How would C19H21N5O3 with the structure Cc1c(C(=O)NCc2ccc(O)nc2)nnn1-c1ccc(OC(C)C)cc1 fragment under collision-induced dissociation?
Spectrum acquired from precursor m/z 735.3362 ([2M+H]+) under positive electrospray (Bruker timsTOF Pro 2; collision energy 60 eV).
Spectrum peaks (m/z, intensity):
108.0452 (I=0.18)
146.0593 (I=0.03)
148.0772 (I=0.12)
151.0498 (I=0.02)
174.0561 (I=0.81)
191.0805 (I=0.04)
244.1087 (I=0.66)
261.1357 (I=1.00)
Ion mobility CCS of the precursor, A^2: 292.4
